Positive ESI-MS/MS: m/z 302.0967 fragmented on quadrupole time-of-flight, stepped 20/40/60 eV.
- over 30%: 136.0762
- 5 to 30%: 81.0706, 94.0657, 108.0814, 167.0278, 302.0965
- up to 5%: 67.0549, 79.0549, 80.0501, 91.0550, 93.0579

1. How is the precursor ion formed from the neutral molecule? [M+H]+
2. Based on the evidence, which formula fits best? C15H15N3O2S
3. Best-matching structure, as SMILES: Cc1csc2c(=O)n(Cc3nc4c(o3)CCCC4)cnc12
